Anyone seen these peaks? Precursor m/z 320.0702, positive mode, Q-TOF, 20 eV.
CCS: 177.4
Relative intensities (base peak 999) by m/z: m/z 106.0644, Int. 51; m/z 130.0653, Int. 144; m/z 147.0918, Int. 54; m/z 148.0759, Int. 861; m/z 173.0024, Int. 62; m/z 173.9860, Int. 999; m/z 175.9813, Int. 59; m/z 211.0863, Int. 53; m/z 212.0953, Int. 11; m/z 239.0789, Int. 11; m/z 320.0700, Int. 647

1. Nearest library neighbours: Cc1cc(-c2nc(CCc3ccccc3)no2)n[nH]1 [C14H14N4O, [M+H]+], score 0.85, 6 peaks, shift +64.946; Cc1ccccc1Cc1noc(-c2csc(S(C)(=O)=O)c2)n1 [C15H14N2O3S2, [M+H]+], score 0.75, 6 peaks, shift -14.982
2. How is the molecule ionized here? [M+H]+
3. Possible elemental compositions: C14H13N3O4S (+0.8 ppm), C17H10ClN5 (+1.4 ppm), C12H18NO5PS (-4.4 ppm); 72 CHNOPSFCl formulas within 10 ppm
4. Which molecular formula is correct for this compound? C14H13N3O4S
5. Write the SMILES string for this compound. NS(=O)(=O)c1cc(-c2nc(CCc3ccccc3)no2)co1
